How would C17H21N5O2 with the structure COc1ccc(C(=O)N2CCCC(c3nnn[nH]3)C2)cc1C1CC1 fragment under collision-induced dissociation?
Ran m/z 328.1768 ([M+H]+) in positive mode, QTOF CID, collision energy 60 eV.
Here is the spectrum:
77.039:138(C6H5+) 78.047:145(C6H6+)
89.039:53(C7H5+) 91.055:752(C7H7+)
93.071:32(C7H9+) 103.055:279(C8H7+)
104.063:616(C8H8+) 107.050:43(C7H7O+)
115.055:999(C9H7+) 117.035:43(C8H5O+)
117.071:199(C9H9+) 128.063:40(C10H8+)
130.042:34 131.050:421(C9H7O+)
132.058:651 145.029:33(C9H5O2+)
145.066:43(C10H9O+) 147.082:151(C10H11O+)
173.060:63(C11H9O2+) 175.076:754(C11H11O2+)
CCS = 181.7
